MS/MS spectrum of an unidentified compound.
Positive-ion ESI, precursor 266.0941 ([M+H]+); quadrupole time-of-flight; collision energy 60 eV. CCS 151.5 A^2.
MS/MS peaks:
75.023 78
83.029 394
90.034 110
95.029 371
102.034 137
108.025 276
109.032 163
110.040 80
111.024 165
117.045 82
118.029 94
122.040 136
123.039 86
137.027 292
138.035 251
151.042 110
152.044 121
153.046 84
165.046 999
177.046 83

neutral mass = 265.0863
formula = C12H12FN3O3
name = 4-(4-fluoro-1,3-benzoxazol-2-yl)morpholine-2-carboxamide
smiles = Fc1cccc2oc(N3CCOC(C(N)=O)C3)nc12
